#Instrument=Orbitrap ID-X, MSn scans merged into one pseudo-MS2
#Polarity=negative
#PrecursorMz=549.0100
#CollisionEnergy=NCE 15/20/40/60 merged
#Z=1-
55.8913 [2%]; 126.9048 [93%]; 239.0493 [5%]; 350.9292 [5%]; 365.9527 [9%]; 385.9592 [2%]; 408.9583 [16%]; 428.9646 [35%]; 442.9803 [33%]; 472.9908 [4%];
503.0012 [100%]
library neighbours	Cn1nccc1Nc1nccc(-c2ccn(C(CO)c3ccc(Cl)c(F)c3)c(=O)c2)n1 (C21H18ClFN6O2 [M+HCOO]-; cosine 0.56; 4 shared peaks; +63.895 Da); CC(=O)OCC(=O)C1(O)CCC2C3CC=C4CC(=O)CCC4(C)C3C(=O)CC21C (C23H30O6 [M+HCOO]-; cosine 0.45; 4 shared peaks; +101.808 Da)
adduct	[M+HCOO]-
neutral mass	504.0106
formula	C17H15F2IN4O4
fragments	503.0012 C17H14F2IN4O4-; 126.9048 I-
neutral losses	CH2O2 (formic acid from the adduct) to 503.0012
rdbe	11
class	Organoheterocyclic compounds > Pyridopyrimidines > Pyrido2,3-dpyrimidines
smiles	c1(=O)c(F)c(Nc2ccc(I)cc2F)c2c(=O)n(CC(O)CO)cnc2n1C
